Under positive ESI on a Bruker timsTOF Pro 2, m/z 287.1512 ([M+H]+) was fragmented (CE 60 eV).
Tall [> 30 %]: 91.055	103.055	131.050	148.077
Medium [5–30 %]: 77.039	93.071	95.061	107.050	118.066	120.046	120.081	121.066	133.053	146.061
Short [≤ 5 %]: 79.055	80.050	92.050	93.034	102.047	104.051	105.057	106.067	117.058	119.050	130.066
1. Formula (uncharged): C15H18N4O2
2. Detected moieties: amide; secondary amine; benzene ring; pyrazole
3. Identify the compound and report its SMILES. Cc1c(NC(=O)C2NCCOc3ccccc32)cnn1C
